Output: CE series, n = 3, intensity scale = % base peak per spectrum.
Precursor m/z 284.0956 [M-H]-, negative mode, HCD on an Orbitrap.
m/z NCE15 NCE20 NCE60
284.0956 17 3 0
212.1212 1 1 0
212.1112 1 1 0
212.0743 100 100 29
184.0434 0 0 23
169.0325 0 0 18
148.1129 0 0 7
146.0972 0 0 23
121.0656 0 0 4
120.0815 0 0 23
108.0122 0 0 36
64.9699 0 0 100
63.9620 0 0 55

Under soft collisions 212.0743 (C10H14NO2S-) leads; under hard collisions 64.9699 (HO2S-) leads.
MS2 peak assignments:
212.0743 C10H14NO2S-; 184.0434 C8H10NO2S-; 169.0325 C8H9O2S-; 108.0122 C2H6NO2S-; 64.9699 HO2S-; 63.9620 O2S-
Candidate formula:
C13H19NO4S
Top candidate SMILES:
CCN(CCC(=O)O)S(=O)(=O)c1ccc(C)c(C)c1
